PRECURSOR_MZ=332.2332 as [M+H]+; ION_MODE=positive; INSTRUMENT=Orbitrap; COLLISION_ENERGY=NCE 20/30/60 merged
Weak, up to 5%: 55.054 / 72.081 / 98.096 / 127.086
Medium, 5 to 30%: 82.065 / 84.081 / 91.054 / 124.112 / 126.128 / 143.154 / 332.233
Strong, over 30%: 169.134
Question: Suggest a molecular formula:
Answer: C19H29N3O2
Question: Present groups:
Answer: tertiary amine; urea; benzene ring; pyrrolidine
Question: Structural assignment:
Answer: CCCN1CCC(CNC(=O)NC(C)C2COc3ccccc32)C1
